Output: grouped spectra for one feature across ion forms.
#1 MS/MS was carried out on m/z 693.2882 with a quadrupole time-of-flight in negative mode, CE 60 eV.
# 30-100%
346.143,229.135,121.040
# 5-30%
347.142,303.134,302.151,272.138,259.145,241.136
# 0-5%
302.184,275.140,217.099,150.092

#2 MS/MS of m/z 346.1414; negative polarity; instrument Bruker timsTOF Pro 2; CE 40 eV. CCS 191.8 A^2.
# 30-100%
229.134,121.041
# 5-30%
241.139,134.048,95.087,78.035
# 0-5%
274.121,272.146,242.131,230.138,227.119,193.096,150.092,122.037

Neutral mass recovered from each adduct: 347.1477 from 693.2882 as [2M-H]-; 347.1487 from 346.1414 as [M-H]-.
Formula: C17H21N3O5
Fragments: from the [2M-H]- precursor, 303.134 C16H19N2O4-, 259.145 C15H19N2O2-, 241.136 C15H17N2O-, 229.135 C14H17N2O-, 121.040 C6H5N2O-
Smiles: NC(=O)C1CCOC1C1CCN(C(=O)c2ccc(C(=O)O)nc2)CC1
Name: 5-{4-[(2R,3S)-3-carbamoyloxolan-2-yl]piperidine-1-carbonyl}pyridine-2-carboxylic acid
